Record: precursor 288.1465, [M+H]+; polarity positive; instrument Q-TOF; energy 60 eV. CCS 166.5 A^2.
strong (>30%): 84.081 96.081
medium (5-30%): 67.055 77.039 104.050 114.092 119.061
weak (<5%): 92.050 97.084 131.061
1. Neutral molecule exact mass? 287.1382
2. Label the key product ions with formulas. 114.092 C6H12NO+; 96.081 C6H10N+; 84.081 C5H10N+
3. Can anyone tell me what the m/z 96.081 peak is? C6H10N+
4. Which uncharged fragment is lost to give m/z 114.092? C8H6N4O
5. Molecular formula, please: C14H17N5O2
6. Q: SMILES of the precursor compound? O=C(O)C1(NCc2nnnn2-c2ccccc2)CCCC1
